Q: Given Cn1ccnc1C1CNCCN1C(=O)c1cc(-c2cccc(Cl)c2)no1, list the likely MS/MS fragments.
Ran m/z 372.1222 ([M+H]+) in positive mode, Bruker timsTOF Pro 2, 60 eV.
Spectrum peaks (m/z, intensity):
83.061 56
97.076 68
107.061 30
111.000 49
150.011 100
178.006 73
Collision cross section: 195.6
